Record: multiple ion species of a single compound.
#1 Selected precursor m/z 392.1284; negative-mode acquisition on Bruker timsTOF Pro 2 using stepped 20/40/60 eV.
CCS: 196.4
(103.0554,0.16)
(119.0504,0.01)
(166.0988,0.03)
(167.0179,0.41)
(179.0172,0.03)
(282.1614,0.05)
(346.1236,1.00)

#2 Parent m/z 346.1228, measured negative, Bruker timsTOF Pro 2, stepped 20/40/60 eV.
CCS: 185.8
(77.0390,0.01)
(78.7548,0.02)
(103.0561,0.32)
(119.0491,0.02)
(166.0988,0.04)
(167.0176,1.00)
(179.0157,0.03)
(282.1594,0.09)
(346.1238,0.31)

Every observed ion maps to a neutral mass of 347.1302 from 392.1284 as [M+HCOO]-; 347.1301 from 346.1228 as [M-H]-.
1. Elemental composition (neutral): C17H21N3O3S
2. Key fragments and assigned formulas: from the [M-H]- precursor, 282.1594 C17H20N3O-, 179.0157 C9H7O2S-, 167.0176 C8H7O2S-, 166.0988 C8H12N3O-, 103.0561 C8H7-
3. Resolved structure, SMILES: c1cccc2c1S(=O)(=O)CC2CNC(=O)c1cn(C)nc1C(C)C
